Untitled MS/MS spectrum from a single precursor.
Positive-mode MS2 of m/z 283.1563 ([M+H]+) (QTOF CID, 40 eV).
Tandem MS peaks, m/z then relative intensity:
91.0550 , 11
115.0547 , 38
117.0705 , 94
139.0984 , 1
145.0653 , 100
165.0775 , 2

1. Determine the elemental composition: C16H18N4O
2. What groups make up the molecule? amide, benzene ring
3. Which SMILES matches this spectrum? C1CCc2c1cccc2C(=O)Nc1nnc(C2CC2)n1C
